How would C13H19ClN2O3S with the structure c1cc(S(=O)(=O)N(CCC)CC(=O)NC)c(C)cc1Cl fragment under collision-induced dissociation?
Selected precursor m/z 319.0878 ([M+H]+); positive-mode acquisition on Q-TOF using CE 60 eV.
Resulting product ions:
strong (>30%): 89.039 [C7H5+] 125.016 [C7H6Cl+]
medium (5-30%): 72.081 [C4H10N+] 90.046 [C7H6+] 99.000
